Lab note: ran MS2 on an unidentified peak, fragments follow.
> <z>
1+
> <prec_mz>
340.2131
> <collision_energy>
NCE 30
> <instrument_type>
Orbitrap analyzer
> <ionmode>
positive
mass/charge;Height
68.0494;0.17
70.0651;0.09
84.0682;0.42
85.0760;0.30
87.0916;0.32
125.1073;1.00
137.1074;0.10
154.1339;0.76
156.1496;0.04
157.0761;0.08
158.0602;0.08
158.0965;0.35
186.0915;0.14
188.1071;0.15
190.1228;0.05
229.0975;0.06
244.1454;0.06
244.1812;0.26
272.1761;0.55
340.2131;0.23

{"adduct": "[M+H]+", "neutral_mass": "339.2059", "formula": "C19H25N5O", "smiles": "O=C(C(c1ccccc1)n1cccn1)N1CCC(N2CCNCC2)C1"}
